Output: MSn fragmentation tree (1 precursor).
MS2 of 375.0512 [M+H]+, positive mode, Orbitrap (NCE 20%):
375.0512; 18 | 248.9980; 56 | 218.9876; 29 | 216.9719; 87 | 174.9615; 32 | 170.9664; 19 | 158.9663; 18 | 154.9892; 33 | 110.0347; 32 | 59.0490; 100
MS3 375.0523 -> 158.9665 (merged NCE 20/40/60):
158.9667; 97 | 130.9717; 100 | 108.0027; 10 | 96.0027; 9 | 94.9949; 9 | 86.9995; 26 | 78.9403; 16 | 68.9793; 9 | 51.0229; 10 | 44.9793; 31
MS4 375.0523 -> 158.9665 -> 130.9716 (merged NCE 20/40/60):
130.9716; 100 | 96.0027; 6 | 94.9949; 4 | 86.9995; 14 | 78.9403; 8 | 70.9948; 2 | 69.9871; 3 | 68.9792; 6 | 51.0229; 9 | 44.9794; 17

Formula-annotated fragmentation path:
C13H16ClN4O5S+ -(C7H12N4O4)-> C6H4ClOS+ -(CO)-> C5H4ClS+
Formula	C13H15ClN4O5S
Smiles	COCCOc1ccc(Cl)cc1S(=O)(=O)NC(=O)c1cnnn1C
